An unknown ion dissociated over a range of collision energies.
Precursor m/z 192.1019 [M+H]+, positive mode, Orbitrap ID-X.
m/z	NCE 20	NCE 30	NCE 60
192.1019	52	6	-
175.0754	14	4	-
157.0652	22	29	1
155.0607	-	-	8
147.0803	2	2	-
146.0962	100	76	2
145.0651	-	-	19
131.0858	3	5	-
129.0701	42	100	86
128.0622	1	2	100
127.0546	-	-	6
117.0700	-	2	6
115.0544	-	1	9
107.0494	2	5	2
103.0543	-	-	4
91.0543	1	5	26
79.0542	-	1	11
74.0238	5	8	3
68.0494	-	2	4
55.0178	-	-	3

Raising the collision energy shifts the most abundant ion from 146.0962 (C10H12N+) to 128.0622 (C10H8+).
1. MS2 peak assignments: 175.0754 C11H11O2+, 157.0652 C11H9O+, 146.0962 C10H12N+, 145.0651 C10H9O+, 129.0701 C10H9+, 128.0622 C10H8+, 91.0543 C7H7+, 79.0542 C6H7+
2. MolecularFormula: C11H13NO2
3. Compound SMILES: O=C(O)C1CCC(c2ccccc2)N1
